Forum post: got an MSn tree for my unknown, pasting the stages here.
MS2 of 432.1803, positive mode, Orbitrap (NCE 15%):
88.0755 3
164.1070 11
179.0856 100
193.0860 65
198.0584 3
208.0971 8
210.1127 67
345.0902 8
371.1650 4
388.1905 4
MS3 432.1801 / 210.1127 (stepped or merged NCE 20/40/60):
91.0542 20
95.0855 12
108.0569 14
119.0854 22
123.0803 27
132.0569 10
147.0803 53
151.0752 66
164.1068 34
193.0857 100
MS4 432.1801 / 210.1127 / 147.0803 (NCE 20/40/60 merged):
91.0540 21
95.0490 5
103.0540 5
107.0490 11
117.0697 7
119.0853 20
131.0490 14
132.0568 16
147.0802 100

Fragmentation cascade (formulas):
C26H26NO5+, minus C15H10O2 gives C11H16NO3+, minus CH5NO2 gives C10H11O+
Adduct	[M+H]+
Formula	C26H25NO5
Class	Carboxylic acids and derivatives
Smiles	Cc1cc(O)cc(C)c1CC(NC(=O)OCC1c2ccccc2-c2ccccc21)C(=O)O
Name	Fmoc-D-2,6-Dimethyltyrosine
